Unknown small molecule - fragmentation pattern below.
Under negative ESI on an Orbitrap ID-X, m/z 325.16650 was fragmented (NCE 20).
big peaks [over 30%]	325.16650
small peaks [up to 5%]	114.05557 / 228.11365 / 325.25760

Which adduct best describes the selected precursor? [M-H]-. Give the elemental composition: C18H22N4O2. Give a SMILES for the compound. Cc1cccc(-c2nc(C(=O)N3CC(=O)N(C)C(C)C3)c(C)[nH]2)c1. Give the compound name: 1,6-dimethyl-4-[5-methyl-2-(3-methylphenyl)-1H-imidazole-4-carbonyl]piperazin-2-one.
